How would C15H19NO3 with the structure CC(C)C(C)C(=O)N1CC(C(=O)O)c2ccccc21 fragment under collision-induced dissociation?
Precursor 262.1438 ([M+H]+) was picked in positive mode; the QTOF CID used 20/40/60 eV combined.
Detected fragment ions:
118.0658 (100), 164.0714 (77), 262.1444 (22), 71.0861 (17), 91.0548 (14), 99.0809 (11), 117.0580 (5)
CCS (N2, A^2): 156.9
